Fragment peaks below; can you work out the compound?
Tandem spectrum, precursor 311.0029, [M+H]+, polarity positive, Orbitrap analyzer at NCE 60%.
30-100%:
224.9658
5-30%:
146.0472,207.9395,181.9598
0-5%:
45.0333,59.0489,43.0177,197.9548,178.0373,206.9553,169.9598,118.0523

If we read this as [M+H]+, the neutral should be 311.0029 - 1.0073 = 309.9956 Da.
Allowing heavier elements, C12H11BrN2O3 fits at +1.0 ppm (RDBE 8).
Major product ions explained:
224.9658 C8H6BrN2O+, loss of C4H6O2
207.9395 C8H3BrNO+, loss of C4H9NO2
146.0472 C8H6N2O+, loss of C4H6BrO2
59.0489 C3H7O+, loss of C9H5BrN2O2
45.0333 C2H5O+, loss of C10H7BrN2O2
Formula C12H11BrN2O3 - structure CC(Cn1cnc2ccc(Br)cc2c1=O)C(=O)O.
